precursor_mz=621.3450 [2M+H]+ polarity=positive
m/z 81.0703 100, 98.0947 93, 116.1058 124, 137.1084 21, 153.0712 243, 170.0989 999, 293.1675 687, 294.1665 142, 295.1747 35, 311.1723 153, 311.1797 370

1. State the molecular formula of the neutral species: C16H23FN2O3
2. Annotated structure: COc1cc(CCNC(=O)NCC2CCC(O)C2)ccc1F
3. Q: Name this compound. 1-[2-(4-fluoro-3-methoxyphenyl)ethyl]-3-[(3-hydroxycyclopentyl)methyl]urea
4. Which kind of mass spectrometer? Bruker timsTOF Pro 2
5. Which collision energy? 40 eV
6. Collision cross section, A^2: 242.4
